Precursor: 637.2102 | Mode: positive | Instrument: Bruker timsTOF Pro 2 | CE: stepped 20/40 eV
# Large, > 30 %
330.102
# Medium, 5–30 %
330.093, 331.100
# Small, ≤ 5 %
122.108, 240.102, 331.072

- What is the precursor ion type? [2M+Na]+
- Which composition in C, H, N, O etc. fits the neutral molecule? C13H17N5O2S
- Molecular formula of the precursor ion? C26H34N10NaO4S2+
- Suggested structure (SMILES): COC1CC(c2nnc(C)o2)N(c2nc(C3CC3)ns2)C1
- Compound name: 2-[(2R,4R)-1-(3-cyclopropyl-1,2,4-thiadiazol-5-yl)-4-methoxypyrrolidin-2-yl]-5-methyl-1,3,4-oxadiazole
